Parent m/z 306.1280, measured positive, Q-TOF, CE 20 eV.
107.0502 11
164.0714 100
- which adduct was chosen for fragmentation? [M+H]+
- Theoretical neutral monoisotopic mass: 305.1198
- Which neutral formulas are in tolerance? C15H19N3O2S (+3.0 ppm), C17H17F2NO2 (-6.6 ppm), C12H23N3O2S2 (-8.0 ppm), C10H17F2N7S (-8.8 ppm); 41 CHNOPSFCl formulas within 10 ppm
- Which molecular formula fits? C15H19N3O2S
- Candidate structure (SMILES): c1cc(CNCc2csc(CC)n2)ccc1OCC(N)=O
